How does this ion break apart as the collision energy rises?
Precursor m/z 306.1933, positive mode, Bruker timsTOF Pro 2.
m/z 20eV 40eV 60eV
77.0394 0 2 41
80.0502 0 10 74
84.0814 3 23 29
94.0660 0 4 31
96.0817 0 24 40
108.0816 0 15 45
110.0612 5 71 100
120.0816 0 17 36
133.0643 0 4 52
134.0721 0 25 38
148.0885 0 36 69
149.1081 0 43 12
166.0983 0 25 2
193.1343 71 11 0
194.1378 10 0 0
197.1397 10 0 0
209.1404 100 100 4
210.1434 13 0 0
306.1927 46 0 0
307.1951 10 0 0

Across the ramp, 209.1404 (C10H17N4O+) is the base peak at the low end and 110.0612 (C6H8NO+) at the high end.
How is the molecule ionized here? [M+H]+. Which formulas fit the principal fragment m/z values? 209.1404 C10H17N4O+; 197.1397 C9H17N4O+; 193.1343 C11H17N2O+; 166.0983 C8H12N3O+; 149.1081 C9H13N2+; 148.0885 C8H10N3+; 134.0721 C7H8N3+; 110.0612 C6H8NO+. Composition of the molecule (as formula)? C15H23N5O2. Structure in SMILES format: COCc1n[nH]c(C2CCCCN2Cc2nc(C)c(C)o2)n1. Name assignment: 1-[(4,5-dimethyl-1,3-oxazol-2-yl)methyl]-2-[3-(methoxymethyl)-1H-1,2,4-triazol-5-yl]piperidine.
